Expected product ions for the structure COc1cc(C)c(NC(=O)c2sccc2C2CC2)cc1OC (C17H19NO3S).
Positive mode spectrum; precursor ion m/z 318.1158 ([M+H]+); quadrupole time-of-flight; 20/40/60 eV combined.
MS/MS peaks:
abundant (30-100%) | 123.027 [C7H7S+],151.022 [C8H7OS+],318.117 [C17H20NO3S+]
less abundant (5-30%) | 77.039 [C6H5+],79.054,97.011 [C5H5S+],122.060 [C7H8NO+],125.038,166.087 [C9H12NO2+],192.066 [C10H10NO3+]
low abundance (0-5%) | 151.073,194.082 [C10H12NO3+]
Ion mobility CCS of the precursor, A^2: 173.5
